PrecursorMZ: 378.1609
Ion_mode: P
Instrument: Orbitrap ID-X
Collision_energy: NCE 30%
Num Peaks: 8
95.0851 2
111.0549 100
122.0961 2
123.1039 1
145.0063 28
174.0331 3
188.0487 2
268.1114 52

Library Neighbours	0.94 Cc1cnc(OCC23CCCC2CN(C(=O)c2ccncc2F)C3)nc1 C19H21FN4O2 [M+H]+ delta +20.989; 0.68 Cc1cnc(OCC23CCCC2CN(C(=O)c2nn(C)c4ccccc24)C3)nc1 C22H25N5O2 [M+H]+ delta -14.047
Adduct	[M+H]+
Formula	C17H23N5O3S
Fragments	268.1114 C12H18N3O2S+; 145.0063 C4H5N2O2S+; 111.0549 C5H7N2O+
Rdbe	9
Groups	sulfonamide; pyrrolidine; pyrazole; pyrimidine
Smiles	Cc1ccnc(OCC23CCCC2CN(S(=O)(=O)c2cnn(C)c2)C3)n1
